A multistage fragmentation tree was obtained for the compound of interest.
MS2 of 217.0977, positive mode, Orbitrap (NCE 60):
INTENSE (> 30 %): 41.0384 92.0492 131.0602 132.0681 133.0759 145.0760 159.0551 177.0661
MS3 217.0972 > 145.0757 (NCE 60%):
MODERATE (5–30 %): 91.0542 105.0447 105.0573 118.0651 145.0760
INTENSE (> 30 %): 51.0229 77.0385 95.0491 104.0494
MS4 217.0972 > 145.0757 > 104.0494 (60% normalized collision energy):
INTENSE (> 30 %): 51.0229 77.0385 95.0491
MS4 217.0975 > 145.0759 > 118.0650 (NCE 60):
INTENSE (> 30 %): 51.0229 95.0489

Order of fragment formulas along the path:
C12H13N2O2+ -(C3H4O2)-> C9H9N2+ -(C2H3N)-> C7H6N+
C12H13N2O2+ -(C3H4O2)-> C9H9N2+ -(CHN)-> C8H8N+
adduct: [M+H]+
formula: C12H12N2O2
smiles: Cc1nc2cc(C(=O)O)ccc2n1C1CC1
